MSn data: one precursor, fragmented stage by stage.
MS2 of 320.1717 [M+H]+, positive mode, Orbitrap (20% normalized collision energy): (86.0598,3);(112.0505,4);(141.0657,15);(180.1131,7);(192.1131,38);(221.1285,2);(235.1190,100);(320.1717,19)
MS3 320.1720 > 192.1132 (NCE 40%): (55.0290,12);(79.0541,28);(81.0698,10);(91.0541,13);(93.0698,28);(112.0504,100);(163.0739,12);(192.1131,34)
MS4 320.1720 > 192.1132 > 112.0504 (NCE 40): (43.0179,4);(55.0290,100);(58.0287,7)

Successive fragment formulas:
C15H22N5O3+ -(C5H8N2O2)-> C10H14N3O+ -(C6H8)-> C4H6N3O+
- From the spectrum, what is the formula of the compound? C15H21N5O3
- Enter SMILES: Cn1c(C2C(C3CC3)CCN2C(=O)N2CCCC2=O)n[nH]c1=O
